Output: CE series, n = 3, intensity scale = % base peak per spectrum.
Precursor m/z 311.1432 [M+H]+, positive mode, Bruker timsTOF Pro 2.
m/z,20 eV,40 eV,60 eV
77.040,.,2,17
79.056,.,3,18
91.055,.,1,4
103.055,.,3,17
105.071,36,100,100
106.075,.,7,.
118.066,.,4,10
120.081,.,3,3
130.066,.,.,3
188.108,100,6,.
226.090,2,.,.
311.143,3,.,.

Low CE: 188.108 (C12H14NO+) most intense. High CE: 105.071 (C8H9+) most intense.
Write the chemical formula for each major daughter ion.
188.108 C12H14NO+, 118.066 C8H8N+, 105.071 C8H9+, 103.055 C8H7+, 79.056 C6H7+, 77.040 C6H5+
Formula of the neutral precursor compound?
C15H22N2O3S
SMILES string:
CCCS(=O)(=O)NCc1ccccc1CN1CCCC1=O
